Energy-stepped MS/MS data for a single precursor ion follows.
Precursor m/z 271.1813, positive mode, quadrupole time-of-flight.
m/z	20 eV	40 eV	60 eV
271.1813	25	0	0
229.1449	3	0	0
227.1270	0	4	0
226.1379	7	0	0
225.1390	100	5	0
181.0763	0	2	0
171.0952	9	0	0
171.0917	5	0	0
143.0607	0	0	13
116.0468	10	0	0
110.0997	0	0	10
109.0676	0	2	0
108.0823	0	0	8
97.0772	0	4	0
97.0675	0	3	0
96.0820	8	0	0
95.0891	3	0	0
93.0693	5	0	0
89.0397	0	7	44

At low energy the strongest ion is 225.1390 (C15H17N2+), but at high energy 89.0397 (C7H5+) outgrows it.
adduct: [M+H-H2O]+
fragments: 225.1390 C15H17N2+, 143.0607 C9H7N2+, 89.0397 C7H5+
formula: C17H24N2O2
smiles: CCOC1CC(O)(CNCc2ccc(C#N)cc2)C1(C)C
